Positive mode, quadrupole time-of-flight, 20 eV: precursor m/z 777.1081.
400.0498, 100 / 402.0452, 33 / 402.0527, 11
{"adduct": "[2M+Na]+", "formula": "C17H16ClN3O3S"}
